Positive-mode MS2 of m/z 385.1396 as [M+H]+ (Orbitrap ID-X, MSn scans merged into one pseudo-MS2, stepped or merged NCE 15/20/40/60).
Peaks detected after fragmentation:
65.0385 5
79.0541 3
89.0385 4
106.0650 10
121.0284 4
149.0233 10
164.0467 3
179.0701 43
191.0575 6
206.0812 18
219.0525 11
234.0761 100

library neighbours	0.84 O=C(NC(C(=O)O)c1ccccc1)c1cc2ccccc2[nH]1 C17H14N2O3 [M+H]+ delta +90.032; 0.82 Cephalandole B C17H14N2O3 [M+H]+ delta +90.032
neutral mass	384.1321
formula	C20H20N2O6
groups	carboxylic acid, amide, methoxy, benzene ring, indole
smiles	COc1cc2cc(C(=O)NC(C(=O)O)c3ccccc3)[nH]c2c(OC)c1OC
